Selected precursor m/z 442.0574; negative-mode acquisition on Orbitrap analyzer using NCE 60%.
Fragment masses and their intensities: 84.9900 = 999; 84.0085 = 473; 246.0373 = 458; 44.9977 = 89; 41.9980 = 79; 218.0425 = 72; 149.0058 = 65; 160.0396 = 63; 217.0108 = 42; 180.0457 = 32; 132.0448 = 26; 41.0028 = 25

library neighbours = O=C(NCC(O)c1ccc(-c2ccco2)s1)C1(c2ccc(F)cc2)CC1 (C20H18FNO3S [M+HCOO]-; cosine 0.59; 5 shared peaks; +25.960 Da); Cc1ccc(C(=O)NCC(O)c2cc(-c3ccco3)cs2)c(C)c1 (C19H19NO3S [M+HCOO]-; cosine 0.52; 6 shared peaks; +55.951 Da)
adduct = [M+HCOO]-
formula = C18H14F3NO4S
smiles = O=C(NCC(O)c1ccc(-c2cccs2)o1)c1ccc(OC(F)(F)F)cc1
